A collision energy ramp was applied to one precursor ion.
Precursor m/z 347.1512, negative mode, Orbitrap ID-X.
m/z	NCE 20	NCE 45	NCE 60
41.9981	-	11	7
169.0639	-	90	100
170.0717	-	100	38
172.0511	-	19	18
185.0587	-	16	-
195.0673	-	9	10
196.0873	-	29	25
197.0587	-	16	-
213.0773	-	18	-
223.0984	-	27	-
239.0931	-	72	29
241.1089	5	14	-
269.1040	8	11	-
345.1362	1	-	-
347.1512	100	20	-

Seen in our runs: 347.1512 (C20H19N4O2-) tops the low-energy scan, 169.0639 (C10H7N3-) tops the high-energy scan.
{"adduct": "[M-H]-", "formula": "C20H20N4O2", "smiles": "CC(NC(=O)c1ccc(Nc2ncccn2)cc1)C(O)c1ccccc1"}
